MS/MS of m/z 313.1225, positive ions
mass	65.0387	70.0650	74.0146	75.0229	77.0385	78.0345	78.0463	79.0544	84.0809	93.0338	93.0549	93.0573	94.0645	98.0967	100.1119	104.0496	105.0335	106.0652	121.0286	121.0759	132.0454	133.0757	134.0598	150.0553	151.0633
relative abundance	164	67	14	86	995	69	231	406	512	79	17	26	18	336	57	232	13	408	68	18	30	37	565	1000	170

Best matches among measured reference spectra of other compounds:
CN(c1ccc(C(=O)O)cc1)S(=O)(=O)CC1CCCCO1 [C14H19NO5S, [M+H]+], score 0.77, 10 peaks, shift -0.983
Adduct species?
[M+H]+
Formula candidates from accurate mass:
C14H20N2O4S (+2.7 ppm), C19H17FO3 (-3.0 ppm), C8H21N6O3PS (+6.0 ppm), C11H18F2N2O6 (+6.2 ppm), C15H21O5P (+8.2 ppm); 50 CHNOPSFCl formulas within 10 ppm
Proposed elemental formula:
C14H20N2O4S
Precursor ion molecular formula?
C14H21N2O4S+
Anything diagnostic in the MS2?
84.0809 = tetrahydropyridinium (piperidine type); 77.0385 = phenyl
Canonical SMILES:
CC1CCCN(S(=O)(=O)N(C)c2ccc(C(=O)O)cc2)C1
Which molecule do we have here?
4-{methyl[(3-methylpiperidin-1-yl)sulfonyl]amino}benzoic acid
Instrument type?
Bruker timsTOF Pro 2
Collision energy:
60 eV
Collision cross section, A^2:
171.1
